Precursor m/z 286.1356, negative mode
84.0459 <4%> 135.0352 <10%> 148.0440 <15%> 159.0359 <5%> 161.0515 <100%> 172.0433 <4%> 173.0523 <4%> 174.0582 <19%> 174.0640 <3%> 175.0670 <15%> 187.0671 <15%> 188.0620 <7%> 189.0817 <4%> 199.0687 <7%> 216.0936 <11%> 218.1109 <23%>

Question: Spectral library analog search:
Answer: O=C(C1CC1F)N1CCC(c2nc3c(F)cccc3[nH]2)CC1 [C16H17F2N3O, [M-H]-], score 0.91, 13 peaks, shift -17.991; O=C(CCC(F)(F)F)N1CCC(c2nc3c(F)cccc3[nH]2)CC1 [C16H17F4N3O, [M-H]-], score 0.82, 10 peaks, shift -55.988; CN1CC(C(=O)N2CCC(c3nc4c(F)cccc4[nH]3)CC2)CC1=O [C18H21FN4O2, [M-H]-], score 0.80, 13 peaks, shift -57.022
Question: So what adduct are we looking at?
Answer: [M-H]-
Question: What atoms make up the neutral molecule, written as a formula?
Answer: C16H18FN3O
Question: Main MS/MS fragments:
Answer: 218.1109 C12H13FN3-, 175.0670 C10H8FN2-, 174.0582 C10H7FN2-, 161.0515 C9H6FN2-, 148.0440 C8H5FN2-
Question: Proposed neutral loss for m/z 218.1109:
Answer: C4H4O
Question: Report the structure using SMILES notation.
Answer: O=C(C1CC1)N1CCC(c2nc3c(F)cccc3[nH]2)CC1
Question: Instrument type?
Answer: Bruker timsTOF Pro 2
Question: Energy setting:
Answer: 60 eV
Question: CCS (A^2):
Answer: 172.1
